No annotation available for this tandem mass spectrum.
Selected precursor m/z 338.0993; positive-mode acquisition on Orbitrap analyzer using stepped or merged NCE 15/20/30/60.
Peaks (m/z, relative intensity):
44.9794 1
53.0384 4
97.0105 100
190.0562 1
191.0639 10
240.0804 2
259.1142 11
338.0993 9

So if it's [M+H]+, the molecule itself is 338.0993 - 1.0073 = 337.0920 Da.
The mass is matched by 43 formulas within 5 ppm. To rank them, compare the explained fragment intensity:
C15H19N3O2S2 +0.5 ppm, 100%
C14H21ClFNO3S +1.6 ppm, 100%
C13H13F2N7S -0.3 ppm, 91%
Parsimony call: C15H19N3O2S2 (+0.5 ppm, RDBE 8) beats C14H21ClFNO3S, which covers the fragments equally but needs more heteroatom kinds.
Major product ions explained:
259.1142 C14H17N3S+, loss of CH3O2S
191.0639 C10H11N2S+, loss of C5H9NO2S
97.0105 C5H5S+, loss of C10H15N3O2S
53.0384 C4H5+, loss of C11H15N3O2S2
Best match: CS(=O)(=O)c1ccc(N2CCN(Cc3cccs3)CC2)nc1 [C15H19N3O2S2]
